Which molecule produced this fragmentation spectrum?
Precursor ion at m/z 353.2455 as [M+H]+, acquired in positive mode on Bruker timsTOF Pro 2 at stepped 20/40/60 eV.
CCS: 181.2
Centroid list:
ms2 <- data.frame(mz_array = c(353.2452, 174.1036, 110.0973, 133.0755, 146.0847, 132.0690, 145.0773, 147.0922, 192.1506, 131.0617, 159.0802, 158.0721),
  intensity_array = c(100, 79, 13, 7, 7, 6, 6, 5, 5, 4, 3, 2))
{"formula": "C20H28N6", "smiles": "C1CCN(C)C(c2ccnn2C)C1CN(C)c1nc2ccccc2n1C"}
